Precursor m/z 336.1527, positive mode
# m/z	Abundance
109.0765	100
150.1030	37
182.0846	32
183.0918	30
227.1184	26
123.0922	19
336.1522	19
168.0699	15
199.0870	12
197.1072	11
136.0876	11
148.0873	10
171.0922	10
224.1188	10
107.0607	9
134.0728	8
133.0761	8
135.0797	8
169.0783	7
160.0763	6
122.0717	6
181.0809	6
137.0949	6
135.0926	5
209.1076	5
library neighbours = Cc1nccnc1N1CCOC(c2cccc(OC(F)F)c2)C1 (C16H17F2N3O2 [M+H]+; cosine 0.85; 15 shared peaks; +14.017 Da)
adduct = [M+H]+
neutral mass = 335.1445
formula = C17H19F2N3O2
fragments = 150.1030 C8H12N3+, 148.0873 C8H10N3+, 137.0949 C9H13O+, 135.0797 C9H11O+, 133.0761 C8H9N2+, 122.0717 C6H8N3+, 109.0765 C6H9N2+, 107.0607 C6H7N2+
rdbe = 9
groups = benzene ring; morpholine
smiles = Cc1cnc(C)c(N2CCOC(c3cccc(OC(F)F)c3)C2)n1
name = 2-[3-(difluoromethoxy)phenyl]-4-(3,6-dimethylpyrazin-2-yl)morpholine
instrument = Bruker timsTOF Pro 2
collision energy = 40 eV
ccs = 171.1
